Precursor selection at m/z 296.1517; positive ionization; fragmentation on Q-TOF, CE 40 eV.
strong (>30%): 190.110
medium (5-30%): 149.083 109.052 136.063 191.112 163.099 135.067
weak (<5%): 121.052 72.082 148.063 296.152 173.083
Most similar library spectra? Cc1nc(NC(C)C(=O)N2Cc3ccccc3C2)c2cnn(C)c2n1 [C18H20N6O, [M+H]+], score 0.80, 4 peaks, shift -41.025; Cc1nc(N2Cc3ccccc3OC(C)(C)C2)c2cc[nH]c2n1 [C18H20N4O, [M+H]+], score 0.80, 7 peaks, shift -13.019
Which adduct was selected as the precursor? [M+H]+
Computed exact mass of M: 295.1433
Formula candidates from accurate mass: C14H22N3O2P (-1.8 ppm), C16H17N5O (+3.8 ppm), C8H18F5N5O (+4.3 ppm); 20 CHNOPSFCl formulas within 10 ppm
Molecular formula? C16H17N5O
Fragment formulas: 190.110 C9H12N5+, 148.063 C6H6N5+, 136.063 C5H6N5+, 121.052 C5H5N4+, 72.082 C4H10N+
What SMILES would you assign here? CC1(C)CN(c2ncnc3[nH]ncc23)Cc2ccccc2O1
